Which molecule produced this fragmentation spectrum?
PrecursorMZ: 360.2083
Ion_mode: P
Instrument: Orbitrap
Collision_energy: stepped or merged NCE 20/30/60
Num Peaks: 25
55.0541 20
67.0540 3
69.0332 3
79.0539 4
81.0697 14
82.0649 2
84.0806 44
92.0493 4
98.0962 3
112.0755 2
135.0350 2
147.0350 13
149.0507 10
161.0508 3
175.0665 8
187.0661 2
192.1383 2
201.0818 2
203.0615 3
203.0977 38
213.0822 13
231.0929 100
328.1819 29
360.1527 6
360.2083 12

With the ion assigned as [M+H]+, the free molecule has mass 360.2083 - 1.0073 = 359.2010.
20 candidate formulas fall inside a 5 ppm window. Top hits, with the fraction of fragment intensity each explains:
C11H28F2N7O2P 0.0 ppm, 88%
C20H26FN3O2 +0.3 ppm, 100%
C21H30NO2P -1.1 ppm, 94%
C10H24F3N9O2 +1.4 ppm, 86%
C22H30ClNO -1.6 ppm, 72%
Highest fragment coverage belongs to C20H26FN3O2, which deviates by +0.3 ppm and has RDBE 9.
The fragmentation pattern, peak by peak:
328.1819 C19H23FN3O+, loss of methanol (CH4O)
231.0929 C13H12FN2O+, loss of C7H15NO
213.0822 C13H10FN2+, loss of C7H17NO2
203.0977 C12H12FN2+, loss of C8H15NO2
149.0507 C8H6FN2+, loss of C12H21NO2
147.0350 C8H4FN2+, loss of C12H23NO2
84.0806 C5H10N+, loss of C15H17FN2O2; tetrahydropyridinium (piperidine type)
81.0697 C6H9+, loss of C14H18FN3O2
55.0541 C4H7+, loss of C16H20FN3O2
Bond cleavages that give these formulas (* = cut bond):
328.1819 *C1CCCC1CNC(=O)C1CCN(c2ccc(C#N)cc2F)CC1
231.0929 *C(=O)C1CCN(c2ccc(C#N)cc2F)CC1
203.0977 *C1CCN(c2ccc(C#N)cc2F)CC1
84.0806 *C1CCN(*)CC1
Best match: C(#N)c1ccc(N2CCC(C(=O)NCC3CCCC3OC)CC2)c(F)c1 [C20H26FN3O2]
